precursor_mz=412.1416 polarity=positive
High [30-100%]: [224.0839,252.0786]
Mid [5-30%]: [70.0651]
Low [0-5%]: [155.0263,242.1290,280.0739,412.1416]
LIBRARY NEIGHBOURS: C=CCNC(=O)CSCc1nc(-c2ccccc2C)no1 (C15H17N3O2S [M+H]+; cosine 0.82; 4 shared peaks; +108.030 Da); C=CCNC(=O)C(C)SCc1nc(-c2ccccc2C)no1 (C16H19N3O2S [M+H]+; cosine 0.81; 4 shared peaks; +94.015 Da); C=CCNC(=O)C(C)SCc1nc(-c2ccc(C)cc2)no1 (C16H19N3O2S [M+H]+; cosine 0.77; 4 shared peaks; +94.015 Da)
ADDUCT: [M+H]+
FORMULA: C22H22ClN3O3
FRAGMENTS: 252.0786 C13H15ClNO2+; 224.0839 C12H15ClNO+; 70.0651 C4H8N+
DIAGNOSTIC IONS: 70.0651 = pyrrolinium (proline/pyrrolidine immonium)
SMILES: Cc1cccc(-c2noc(C3CCCN3C(=O)COc3ccc(Cl)cc3C)n2)c1
NAME: 2-(4-CHLORO-2-METHYLPHENOXY)-1-{2-[3-(3-METHYLPHENYL)-1,2,4-OXADIAZOL-5-YL]PYRROLIDIN-1-YL}ETHAN-1-ONE
INSTRUMENT: Orbitrap ID-X
COLLISION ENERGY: NCE 20%
